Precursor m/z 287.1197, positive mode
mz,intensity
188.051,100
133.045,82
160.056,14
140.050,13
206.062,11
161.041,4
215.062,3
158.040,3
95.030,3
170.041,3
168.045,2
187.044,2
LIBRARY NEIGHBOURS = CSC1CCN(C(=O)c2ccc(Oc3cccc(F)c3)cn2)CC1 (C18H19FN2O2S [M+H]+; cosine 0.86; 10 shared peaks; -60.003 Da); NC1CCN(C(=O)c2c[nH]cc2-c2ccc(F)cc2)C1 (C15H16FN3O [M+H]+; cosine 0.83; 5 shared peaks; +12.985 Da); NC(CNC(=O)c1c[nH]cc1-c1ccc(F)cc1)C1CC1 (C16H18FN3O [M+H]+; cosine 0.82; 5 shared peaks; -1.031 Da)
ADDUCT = [M+H]+
FORMULA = C16H15FN2O2
GROUPS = amide, benzene ring, pyridine, aryl fluoride
SMILES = CC1CC1NC(=O)c1ccc(Oc2cccc(F)c2)cn1
INSTRUMENT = Bruker timsTOF Pro 2
COLLISION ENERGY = 40 eV
CCS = 171.4
